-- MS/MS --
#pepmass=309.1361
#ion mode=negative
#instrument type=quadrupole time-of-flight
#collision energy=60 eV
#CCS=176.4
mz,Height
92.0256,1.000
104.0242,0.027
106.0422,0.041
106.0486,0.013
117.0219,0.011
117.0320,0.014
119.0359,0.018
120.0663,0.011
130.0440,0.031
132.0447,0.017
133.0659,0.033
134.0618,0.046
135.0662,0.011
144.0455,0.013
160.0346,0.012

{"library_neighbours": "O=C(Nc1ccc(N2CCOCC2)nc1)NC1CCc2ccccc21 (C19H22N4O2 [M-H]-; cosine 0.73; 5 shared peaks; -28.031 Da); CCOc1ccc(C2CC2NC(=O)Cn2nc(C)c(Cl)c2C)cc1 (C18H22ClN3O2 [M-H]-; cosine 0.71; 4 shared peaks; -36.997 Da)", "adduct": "[M-H]-", "neutral_mass": "310.1430", "candidate_formulas": "C17H18N4O2 (+1.3 ppm), C14H22N4O2S (-9.6 ppm), C14H28ClO3P (-9.9 ppm); 33 CHNOPSFCl formulas within 10 ppm", "formula": "C17H18N4O2", "fragments": "134.0618 C8H8NO-; 106.0422 C5H4N3-; 92.0256 C4H2N3-", "smiles": "COc1cccc(C2CCCN2C(=O)Cn2ccnc2C#N)c1"}
